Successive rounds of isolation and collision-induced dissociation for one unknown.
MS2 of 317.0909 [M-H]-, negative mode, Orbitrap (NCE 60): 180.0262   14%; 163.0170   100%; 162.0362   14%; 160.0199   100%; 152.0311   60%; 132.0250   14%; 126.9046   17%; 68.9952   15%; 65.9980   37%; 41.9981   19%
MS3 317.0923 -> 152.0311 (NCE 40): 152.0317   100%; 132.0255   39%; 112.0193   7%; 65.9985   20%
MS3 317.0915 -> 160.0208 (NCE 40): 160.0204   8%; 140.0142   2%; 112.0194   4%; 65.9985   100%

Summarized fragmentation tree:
C14H13F4N2O2- -(C6H9F2NO2)-> C8H4F2N-
C14H13F4N2O2- -(C5H10F3NO)-> C9H3FNO-
{"formula": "C14H14F4N2O2", "smiles": "O=C1CCCC(C(=O)NCc2ccc(F)cc2C(F)(F)F)N1"}
